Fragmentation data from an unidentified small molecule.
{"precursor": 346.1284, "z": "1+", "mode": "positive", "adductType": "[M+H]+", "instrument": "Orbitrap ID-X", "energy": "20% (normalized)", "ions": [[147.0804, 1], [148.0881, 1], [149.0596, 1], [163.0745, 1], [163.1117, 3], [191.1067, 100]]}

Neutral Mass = 345.1212
Precursor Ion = C18H20NO6+
Fragments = 191.1067 C12H15O2+, 163.1117 C11H15O+
Formula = C18H19NO6
Rdbe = 10
Groups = carboxylic acid, amide, benzene ring, furan
Smiles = CCOc1cc2c(cc1CNC(=O)c1ccc(C(=O)O)o1)OC(C)C2
